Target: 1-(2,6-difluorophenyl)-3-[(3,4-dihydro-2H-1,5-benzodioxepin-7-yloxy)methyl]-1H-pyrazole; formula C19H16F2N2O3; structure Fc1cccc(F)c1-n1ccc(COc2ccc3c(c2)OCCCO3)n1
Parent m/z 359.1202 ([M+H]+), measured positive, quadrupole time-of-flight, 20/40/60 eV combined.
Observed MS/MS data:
big peaks (over 30%)	193.0582
mid-size peaks (5 to 30%)	140.0313 153.0394 166.0470 359.1207
small peaks (up to 5%)	120.0251 173.0518
